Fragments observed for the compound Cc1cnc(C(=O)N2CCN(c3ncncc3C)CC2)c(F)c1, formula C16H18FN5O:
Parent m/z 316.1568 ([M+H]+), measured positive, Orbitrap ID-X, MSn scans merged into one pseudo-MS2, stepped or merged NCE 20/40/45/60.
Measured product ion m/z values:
63.0228|3 66.0337|6 [C4H4N+] 83.0290|8 109.0760|3 110.0400|4 [C6H5FN+] 128.0505|51 136.0868|27 [C7H10N3+] 137.0508|8 [C7H6FN2+] 156.0454|27 177.0824|3 [C10H10FN2+] 181.0771|12 [C9H10FN2O+] 207.0929|16 [C11H12FN2O+] 316.1569|100 [C16H19FN5O+].
